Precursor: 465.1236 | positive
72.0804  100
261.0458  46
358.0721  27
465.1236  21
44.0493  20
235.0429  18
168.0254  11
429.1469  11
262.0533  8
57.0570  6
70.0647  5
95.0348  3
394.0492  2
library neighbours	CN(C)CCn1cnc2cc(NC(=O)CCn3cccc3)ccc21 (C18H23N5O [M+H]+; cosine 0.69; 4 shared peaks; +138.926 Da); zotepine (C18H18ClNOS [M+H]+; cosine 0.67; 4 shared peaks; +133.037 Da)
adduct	[M+H]+
candidate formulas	C21H31ClFO2PS2 (-2.7 ppm), C18H18ClF5N6O (+2.7 ppm), C31H19ClF2 (+4.3 ppm); 185 CHNOPSFCl formulas within 5 ppm
formula	C18H18ClF5N6O
smiles	CNCCCOc1cc(F)c(-c2c(Cl)nc3ncnn3c2NC(C)C(F)(F)F)c(F)c1
name	Cevipabulin
instrument	Orbitrap ID-X
collision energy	NCE 20/30/45/60 merged
